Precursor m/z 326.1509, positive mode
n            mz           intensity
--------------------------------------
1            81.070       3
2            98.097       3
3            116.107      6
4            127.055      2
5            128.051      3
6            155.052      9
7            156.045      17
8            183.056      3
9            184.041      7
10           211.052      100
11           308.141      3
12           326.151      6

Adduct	[M+H]+
Neutral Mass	325.1426
Formula	C18H19N3O3
Groups	amide, alcohol, benzene ring, furan, pyrazole
Smiles	O=C(NCC1(CO)CCC1)c1c[nH]nc1-c1cc2ccccc2o1
Instrument	Bruker timsTOF Pro 2
Collision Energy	stepped 20/40/60 eV
Ccs	178.6
